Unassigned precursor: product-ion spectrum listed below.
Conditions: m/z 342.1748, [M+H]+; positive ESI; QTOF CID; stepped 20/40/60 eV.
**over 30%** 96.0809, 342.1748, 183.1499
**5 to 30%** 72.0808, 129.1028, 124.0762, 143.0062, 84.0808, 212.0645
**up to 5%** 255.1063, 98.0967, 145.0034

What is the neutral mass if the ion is [M+H]+? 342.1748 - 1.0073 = 341.1675 Da.
With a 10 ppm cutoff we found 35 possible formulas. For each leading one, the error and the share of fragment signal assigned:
C12H22F3N5O3 +0.1 ppm, 94%
C17H25ClFN3O +1.5 ppm, 97%
C16H25FN3O2P +2.0 ppm, 99%
C10H27N7O2S2 +2.2 ppm, 95%
C18H20FN5O +6.8 ppm, 96%
Equally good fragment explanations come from C17H25ClFN3O and C16H25FN3O2P. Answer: C17H25ClFN3O, with +1.5 ppm error and RDBE 6.
Annotated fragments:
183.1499 C10H19N2O+, loss of C7H7ClFN
129.1028 C6H13N2O+, loss of C11H13ClFN
124.0762 C7H10NO+, loss of C10H16ClFN2
96.0809 C6H10N+, loss of C11H16ClFN2O
72.0808 C4H10N+, loss of C13H16ClFN2O
The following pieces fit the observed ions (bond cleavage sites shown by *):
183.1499 *C1CCN(CC(=O)NCCC)CC1
124.0762 *C(=O)CN1CCC(*)CC1
96.0809 *CN1CCC(*)CC1
Structure: CCCNC(=O)CN1CCC(NCc2c(F)cccc2Cl)CC1 (C17H25ClFN3O).
